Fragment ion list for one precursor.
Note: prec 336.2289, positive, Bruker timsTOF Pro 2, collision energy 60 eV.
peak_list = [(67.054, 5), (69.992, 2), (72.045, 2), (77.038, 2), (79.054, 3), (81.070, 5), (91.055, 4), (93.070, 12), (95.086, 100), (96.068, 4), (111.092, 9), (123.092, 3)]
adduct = [M+H]+
formula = C18H29N3O3
name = methyl 2-{3-[2-(propan-2-yl)-1H-imidazol-1-yl]propanamido}cycloheptane-1-carboxylate
smiles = COC(=O)C1CCCCCC1NC(=O)CCn1ccnc1C(C)C
